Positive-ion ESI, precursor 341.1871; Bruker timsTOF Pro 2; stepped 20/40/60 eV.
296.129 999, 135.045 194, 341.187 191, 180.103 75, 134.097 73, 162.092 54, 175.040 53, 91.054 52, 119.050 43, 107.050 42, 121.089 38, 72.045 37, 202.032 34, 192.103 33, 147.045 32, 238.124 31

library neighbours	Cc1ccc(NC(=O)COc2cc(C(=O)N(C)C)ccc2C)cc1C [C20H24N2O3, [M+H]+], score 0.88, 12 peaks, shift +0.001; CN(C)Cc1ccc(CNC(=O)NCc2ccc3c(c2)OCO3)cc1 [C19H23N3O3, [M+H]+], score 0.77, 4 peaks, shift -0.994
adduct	[M+H]+
formula	C20H24N2O3
rdbe	10
smiles	Cc1cc(C)cc(NC(=O)COc2cc(C(=O)N(C)C)ccc2C)c1
